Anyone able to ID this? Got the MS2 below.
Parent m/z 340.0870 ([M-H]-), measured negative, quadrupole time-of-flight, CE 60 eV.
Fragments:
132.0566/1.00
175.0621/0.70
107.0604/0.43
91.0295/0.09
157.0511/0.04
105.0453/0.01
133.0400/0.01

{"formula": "C16H15N5O2S", "groups": "amide, methoxy, benzene ring, pyrimidine", "smiles": "O=C(Nc1nc(-c2ccc(OC)cc2)ns1)c1cnc(C)nc1C", "name": "N-[3-(4-methoxyphenyl)-1,2,4-thiadiazol-5-yl]-2,4-dimethylpyrimidine-5-carboxamide"}
